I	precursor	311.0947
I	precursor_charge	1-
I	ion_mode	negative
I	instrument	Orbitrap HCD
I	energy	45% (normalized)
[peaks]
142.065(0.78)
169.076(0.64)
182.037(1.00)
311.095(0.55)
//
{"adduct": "[M-H]-", "candidate_formulas": "C16H21FOS2 (+0.6 ppm), C9H13FN10S (-3.1 ppm), C18H17ClN2O (-3.1 ppm), C15H20O5S (-3.7 ppm), C19H20S2 (+4.3 ppm); 28 CHNOPSFCl formulas within 5 ppm", "formula": "C18H17ClN2O", "name": "N-[(3-CHLOROPHENYL)METHYL]-3-(1H-INDOL-6-YL)PROPANAMIDE", "smiles": "c1c[nH]c2cc(CCC(=O)NCc3cccc(Cl)c3)ccc12"}
